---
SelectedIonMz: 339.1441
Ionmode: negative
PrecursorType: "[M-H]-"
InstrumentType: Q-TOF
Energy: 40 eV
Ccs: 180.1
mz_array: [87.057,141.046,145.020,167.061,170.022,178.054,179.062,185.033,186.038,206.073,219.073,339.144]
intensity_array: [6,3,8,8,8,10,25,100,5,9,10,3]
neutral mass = 340.1511
candidate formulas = C16H19F3N4O (+0.8 ppm), C15H30Cl2N2S (+2.1 ppm), C15H23F3O5 (+4.8 ppm), C13H20N6O5 (+5.5 ppm), C13H28N2O4S2 (+6.8 ppm); 53 CHNOPSFCl formulas within 10 ppm
formula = C16H19F3N4O
precursor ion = C16H18F3N4O-
fragments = 219.073 C12H9F2N2-; 185.033 C8H4F3N2-; 179.062 C12H7N2-; 170.022 C8H3F3N-; 145.020 C8H2FN2-; 141.046 C9H5N2-; 87.057 C3H7N2O-
rdbe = 8
smiles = CNC(=O)CN1CCC(Nc2cc(C#N)ccc2C(F)(F)F)CC1
